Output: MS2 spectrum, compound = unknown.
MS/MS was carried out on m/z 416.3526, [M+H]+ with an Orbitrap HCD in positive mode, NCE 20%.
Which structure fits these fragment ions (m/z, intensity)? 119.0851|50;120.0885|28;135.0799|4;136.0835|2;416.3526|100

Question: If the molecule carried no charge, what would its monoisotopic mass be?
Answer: 415.3450
Question: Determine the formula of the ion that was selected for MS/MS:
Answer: C27H46NO2+
Question: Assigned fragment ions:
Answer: 135.0799 C9H11O+, 119.0851 C9H11+
Question: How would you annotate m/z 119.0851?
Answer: C9H11+
Question: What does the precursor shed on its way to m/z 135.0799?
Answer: C18H35NO
Question: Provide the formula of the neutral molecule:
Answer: C27H45NO2
Question: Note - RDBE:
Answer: 6
Question: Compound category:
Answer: Steroidal alkaloids
Question: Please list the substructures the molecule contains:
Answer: alcohol; tertiary amine; piperidine
Question: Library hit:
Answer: Hupehenine
Question: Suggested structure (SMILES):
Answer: C12CCC(C)CN1CC1C(CCC3C1CC1C3CC(O)C3CC(O)CCC31C)C2C
